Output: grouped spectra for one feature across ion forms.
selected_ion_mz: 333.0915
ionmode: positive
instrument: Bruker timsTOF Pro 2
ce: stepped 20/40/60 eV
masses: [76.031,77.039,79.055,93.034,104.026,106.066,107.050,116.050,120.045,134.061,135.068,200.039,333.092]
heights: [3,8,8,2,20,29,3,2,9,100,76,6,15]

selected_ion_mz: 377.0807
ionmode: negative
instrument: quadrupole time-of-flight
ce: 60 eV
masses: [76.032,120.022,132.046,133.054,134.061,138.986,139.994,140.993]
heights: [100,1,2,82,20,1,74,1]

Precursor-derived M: 332.0842 from 333.0915 as [M+H]+; 332.0825 from 377.0807 as [M+HCOO]-.
formula: C16H16N2O4S
fragments: from the [M+H]+ precursor, 135.068 C8H9NO+, 134.061 C8H8NO+, 120.045 C7H6NO+, 106.066 C7H8N+, 104.026 C7H4O+
name: 4-(3,4-dihydro-2H-1,4-benzoxazine-4-sulfonyl)-N-methylbenzamide
smiles: CNC(=O)c1ccc(S(=O)(=O)N2CCOc3ccccc32)cc1
